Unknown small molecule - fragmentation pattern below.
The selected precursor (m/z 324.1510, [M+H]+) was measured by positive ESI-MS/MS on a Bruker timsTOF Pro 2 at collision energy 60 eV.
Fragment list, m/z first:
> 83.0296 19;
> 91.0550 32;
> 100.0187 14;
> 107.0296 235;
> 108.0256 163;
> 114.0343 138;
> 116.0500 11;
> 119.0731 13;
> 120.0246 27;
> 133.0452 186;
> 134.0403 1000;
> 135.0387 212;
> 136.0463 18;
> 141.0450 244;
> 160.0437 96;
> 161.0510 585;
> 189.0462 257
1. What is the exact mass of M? 323.1434
2. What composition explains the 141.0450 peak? C9H5N2+
3. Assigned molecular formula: C19H18FN3O
4. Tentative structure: CCc1cccc(C)c1NC(=O)c1ccc(-n2cccn2)c(F)c1
